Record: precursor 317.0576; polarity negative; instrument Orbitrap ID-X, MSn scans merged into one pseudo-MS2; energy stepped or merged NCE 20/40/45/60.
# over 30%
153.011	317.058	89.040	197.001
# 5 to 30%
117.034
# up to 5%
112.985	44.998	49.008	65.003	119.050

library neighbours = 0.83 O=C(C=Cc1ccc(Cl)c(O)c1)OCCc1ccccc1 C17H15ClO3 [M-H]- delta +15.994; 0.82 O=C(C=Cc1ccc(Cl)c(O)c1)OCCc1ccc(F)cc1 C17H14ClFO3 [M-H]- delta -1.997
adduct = [M-H]-
neutral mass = 318.0659
formula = C17H15ClO4
fragments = 197.001 C9H6ClO3-, 153.011 C8H6ClO-, 117.034 C8H5O-, 89.040 C7H5-
groups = ester, phenol, benzene ring, aryl chloride
smiles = O=C(C=Cc1ccc(Cl)c(O)c1)OCCc1cccc(O)c1
